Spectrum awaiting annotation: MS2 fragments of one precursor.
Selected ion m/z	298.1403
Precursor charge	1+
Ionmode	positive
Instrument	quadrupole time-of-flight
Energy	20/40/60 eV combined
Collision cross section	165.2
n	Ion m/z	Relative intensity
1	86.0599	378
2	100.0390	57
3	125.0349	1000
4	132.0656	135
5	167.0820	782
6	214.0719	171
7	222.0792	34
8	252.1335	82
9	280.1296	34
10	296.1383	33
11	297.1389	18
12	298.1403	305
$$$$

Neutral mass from [M+H]+: 298.1403 - 1.0073 = 297.1330 Da.
Searched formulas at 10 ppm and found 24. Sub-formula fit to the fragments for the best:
C13H19N3O5 +1.9 ppm, 97%
C14H15N7O -2.6 ppm, 90%
C11H16FN7O2 -6.5 ppm, 92%
C12H20N5O2P -8.2 ppm, 89%
Highest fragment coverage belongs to C13H19N3O5, which deviates by +1.9 ppm and has RDBE 6.
How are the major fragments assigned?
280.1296 C13H18N3O4+, loss of water (H2O)
252.1335 C12H18N3O3+, loss of formic acid (or H2O + CO) (CH2O2)
167.0820 C8H11N2O2+, loss of C5H9NO3
132.0656 C5H10NO3+, loss of C8H10N2O2
125.0349 C5H5N2O2+, loss of C8H15NO3
100.0390 C4H6NO2+, loss of C9H14N2O3
86.0599 C4H8NO+, loss of C9H12N2O4
Observed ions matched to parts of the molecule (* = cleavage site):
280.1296 *C(=O)C1COCCN1C(=O)CCc1nc(C(C)C)no1
252.1335 *C1COCCN1C(=O)CCc1nc(C(C)C)no1
167.0820 *C(=O)CCc1nc(C(C)C)no1
132.0656 *N1CCOCC1C(=O)O
Final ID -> OC(=O)C1COCCN1C(=O)CCc1nc(C(C)C)no1 | C13H19N3O5
